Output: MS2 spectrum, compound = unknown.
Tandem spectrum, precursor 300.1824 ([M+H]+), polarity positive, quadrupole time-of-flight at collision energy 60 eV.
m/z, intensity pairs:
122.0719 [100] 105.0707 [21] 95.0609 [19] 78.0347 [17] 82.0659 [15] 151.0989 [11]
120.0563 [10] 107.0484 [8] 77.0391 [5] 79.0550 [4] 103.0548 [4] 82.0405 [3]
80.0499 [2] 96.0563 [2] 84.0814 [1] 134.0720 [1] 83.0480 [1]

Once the [M+H]+ adduct is accounted for, M = 300.1824 - 1.0073 = 299.1751 Da.
How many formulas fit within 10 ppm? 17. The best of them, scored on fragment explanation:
C16H21N5O +1.7 ppm, 100%
C13H22FN5O2 -2.1 ppm, 100%
C14H26N3O2P -3.8 ppm, 100%
C13H25N5OS -9.6 ppm, 100%
Parsimony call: C16H21N5O (+1.7 ppm, RDBE 9) beats C13H22FN5O2, which covers the fragments equally but needs more heteroatom kinds.
Given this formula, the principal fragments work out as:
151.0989 C7H11N4+, loss of C9H11NO
122.0719 C6H8N3+, loss of C10H14N2O
120.0563 C6H6N3+, loss of C10H16N2O
105.0707 C8H9+, loss of C8H13N5O
95.0609 C5H7N2+, loss of C11H15N3O
82.0659 C5H8N+, loss of C11H14N4O
79.0550 C6H7+, loss of C10H15N5O
78.0347 C5H4N+, loss of C11H18N4O
77.0391 C6H5+, loss of C10H17N5O; phenyl
Substructure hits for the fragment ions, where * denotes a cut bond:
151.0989 *CN1CCCC1c1nnc[nH]1
122.0719 *CCCC(*)c1nnc[nH]1
120.0563 *CCCC(*)c1nnc[nH]1
105.0707 *Cc1cccc(C)c1
Formula C16H21N5O - structure Cc1cccc(CNC(=O)CN2CCCC2c2nnc[nH]2)c1.
